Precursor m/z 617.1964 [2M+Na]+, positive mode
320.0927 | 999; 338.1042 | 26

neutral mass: 297.1035
formula: C14H19NO4S
fragments: 320.0927 C14H19NNaO4S+
instrument: Bruker timsTOF Pro 2
collision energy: 20 eV
ccs: 254.8
